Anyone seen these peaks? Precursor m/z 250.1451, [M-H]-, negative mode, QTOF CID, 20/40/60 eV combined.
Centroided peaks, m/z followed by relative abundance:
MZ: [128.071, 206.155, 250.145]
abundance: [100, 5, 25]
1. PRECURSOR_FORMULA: C14H20NO3-
2. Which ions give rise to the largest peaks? 206.155 C13H20NO-, 128.071 C6H10NO2-
3. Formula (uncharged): C14H21NO3
4. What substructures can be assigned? carboxylic acid, amide, pyrrolidine
5. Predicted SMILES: CC1(C(=O)O)CCN(C(=O)CC2=CCCCC2)C1
